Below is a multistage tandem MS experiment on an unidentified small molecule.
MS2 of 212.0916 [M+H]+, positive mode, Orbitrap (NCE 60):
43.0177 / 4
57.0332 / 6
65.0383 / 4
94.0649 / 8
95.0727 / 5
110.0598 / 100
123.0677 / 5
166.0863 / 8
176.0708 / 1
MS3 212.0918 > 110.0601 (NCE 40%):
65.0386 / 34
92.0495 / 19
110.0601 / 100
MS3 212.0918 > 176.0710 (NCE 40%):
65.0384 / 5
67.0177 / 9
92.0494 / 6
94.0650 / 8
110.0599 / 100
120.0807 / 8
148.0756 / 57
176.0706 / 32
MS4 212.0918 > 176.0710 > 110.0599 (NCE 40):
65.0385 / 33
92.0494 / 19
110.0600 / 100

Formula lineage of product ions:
C10H14NO4+ -(C4H6O3)-> C6H8NO+
C10H14NO4+ -(H4O2)-> C10H10NO2+ -(C4H2O)-> C6H8NO+
formula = C10H13NO4
smiles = Cc1ccn(CC(C)(O)C(=O)O)c(=O)c1
